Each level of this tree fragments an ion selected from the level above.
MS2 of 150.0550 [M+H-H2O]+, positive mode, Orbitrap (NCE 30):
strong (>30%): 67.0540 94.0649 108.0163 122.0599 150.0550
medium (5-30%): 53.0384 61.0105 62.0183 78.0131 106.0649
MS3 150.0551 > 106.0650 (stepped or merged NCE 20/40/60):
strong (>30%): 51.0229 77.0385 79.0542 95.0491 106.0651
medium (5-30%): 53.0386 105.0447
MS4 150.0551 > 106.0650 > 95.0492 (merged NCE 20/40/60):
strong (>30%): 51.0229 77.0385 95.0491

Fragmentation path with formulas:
C8H8NO2+ -(CO2)-> C7H8N+
Assigned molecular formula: C8H9NO3. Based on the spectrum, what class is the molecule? Organoheterocyclic compounds > Pyridines and derivatives > Pyridine carboxaldehydes. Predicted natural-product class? Alkaloids / Nicotinic acid alkaloids. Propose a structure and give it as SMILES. Cc1ncc(CO)c(C=O)c1O. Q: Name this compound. pyridoxal.
